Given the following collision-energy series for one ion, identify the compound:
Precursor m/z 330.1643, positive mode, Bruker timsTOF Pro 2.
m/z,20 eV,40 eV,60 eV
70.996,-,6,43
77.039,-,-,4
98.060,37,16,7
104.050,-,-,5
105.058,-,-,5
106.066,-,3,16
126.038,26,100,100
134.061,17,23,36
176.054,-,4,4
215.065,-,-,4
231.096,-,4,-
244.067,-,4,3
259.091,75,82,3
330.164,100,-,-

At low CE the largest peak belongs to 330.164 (C18H24N3OS+); by high CE, 126.038 (C6H8NS+) is largest.
{"adduct": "[M+H]+", "formula": "C18H23N3OS", "smiles": "CCc1nc(CNc2ccc(C(=O)N3CCCC3)cc2C)cs1"}
